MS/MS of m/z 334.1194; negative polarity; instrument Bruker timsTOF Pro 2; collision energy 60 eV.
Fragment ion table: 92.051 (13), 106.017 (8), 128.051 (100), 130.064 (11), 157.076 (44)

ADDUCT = [M-H]-
NEUTRAL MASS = 335.1270
PRECURSOR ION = C19H16N3O3-
FRAGMENTS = 157.076 C10H9N2-; 128.051 C9H6N-; 106.017 C5H2N2O-
FORMULA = C19H17N3O3
RDBE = 13
GROUPS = carboxylic acid; amide; benzene ring; pyrazole
SMILES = O=C(Cc1cnn(-c2ccccc2)c1)NCc1cccc(C(=O)O)c1
